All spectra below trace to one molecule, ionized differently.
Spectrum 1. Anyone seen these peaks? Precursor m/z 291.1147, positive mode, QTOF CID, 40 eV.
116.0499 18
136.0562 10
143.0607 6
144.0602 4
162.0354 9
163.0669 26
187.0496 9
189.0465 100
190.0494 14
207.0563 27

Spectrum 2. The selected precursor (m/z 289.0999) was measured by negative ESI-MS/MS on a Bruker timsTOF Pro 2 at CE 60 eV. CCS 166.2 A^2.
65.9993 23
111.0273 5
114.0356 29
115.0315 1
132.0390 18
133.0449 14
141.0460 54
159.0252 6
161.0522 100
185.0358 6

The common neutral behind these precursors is 290.1074 from 291.1147 as [M+H]+; 290.1072 from 289.0999 as [M-H]-.
formula	C15H15FN2O3
fragments	from the [M+H]+ precursor, 207.0563 C10H8FN2O2+, 189.0465 C10H6FN2O+, 187.0496 C10H7N2O2+, 163.0669 C9H8FN2+, 143.0607 C9H7N2+
smiles	O=C(OC1CCOCC1)c1c[nH]nc1-c1ccccc1F
